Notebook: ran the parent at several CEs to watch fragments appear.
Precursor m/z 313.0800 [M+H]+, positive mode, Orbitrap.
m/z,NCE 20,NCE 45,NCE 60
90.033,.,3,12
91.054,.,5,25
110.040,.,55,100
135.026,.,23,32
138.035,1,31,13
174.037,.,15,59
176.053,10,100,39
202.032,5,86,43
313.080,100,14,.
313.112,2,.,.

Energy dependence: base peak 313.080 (C17H14FN2OS+) at low CE -> 110.040 (C6H5FN+) at high CE.
Fragments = 202.032 C11H8NOS+, 176.053 C10H10NS+, 174.037 C10H8NS+, 138.035 C7H5FNO+, 110.040 C6H5FN+, 90.033 C6H4N+
Formula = C17H13FN2OS
Smiles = Cc1nc(-c2ccc(C(=O)Nc3ccccc3F)cc2)cs1
